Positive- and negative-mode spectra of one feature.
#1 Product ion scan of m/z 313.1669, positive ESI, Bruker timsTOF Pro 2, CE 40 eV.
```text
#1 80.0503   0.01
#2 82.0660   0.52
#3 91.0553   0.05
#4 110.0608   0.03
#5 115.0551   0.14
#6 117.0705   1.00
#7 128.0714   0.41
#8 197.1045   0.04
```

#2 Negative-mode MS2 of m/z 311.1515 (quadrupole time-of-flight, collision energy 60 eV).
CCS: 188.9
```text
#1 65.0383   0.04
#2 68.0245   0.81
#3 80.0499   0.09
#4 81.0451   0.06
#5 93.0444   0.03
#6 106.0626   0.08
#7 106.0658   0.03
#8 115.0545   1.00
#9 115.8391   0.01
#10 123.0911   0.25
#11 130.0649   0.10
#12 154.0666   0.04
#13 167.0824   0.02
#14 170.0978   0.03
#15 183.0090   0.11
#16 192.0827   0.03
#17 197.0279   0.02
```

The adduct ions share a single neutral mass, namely 312.1596 from 313.1669 as [M+H]+; 312.1588 from 311.1515 as [M-H]-.
Which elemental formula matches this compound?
C17H20N4O2
What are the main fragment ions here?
from the [M+H]+ precursor, 128.0714 C6H10NO2+; 117.0705 C9H9+; 115.0551 C9H7+; 91.0553 C7H7+; 82.0660 C5H8N+
Resolved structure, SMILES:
O=C(O)C1CC(NC2CCc3ccccc32)C(n2ccnn2)C1
Can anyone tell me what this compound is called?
(3R,4S)-3-[(2,3-dihydro-1H-inden-1-yl)amino]-4-(1H-1,2,3-triazol-1-yl)cyclopentane-1-carboxylic acid
